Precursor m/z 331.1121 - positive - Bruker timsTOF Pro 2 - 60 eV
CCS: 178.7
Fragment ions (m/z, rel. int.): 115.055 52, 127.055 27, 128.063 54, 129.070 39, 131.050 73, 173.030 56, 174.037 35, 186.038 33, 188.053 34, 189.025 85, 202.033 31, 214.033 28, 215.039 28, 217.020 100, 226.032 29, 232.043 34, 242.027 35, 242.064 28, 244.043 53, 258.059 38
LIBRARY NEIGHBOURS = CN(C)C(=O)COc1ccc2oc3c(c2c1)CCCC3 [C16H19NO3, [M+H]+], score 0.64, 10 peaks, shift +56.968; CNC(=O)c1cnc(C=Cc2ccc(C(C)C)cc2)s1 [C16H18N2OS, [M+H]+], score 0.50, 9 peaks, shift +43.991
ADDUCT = [M+H]+
FORMULA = C17H18N2O3S
SMILES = C=CCc1cc(C=Cc2ncc(C(=O)NC)s2)cc(OC)c1O
NAME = 2-{2-[4-hydroxy-3-methoxy-5-(prop-2-en-1-yl)phenyl]ethenyl}-N-methyl-1,3-thiazole-5-carboxamide
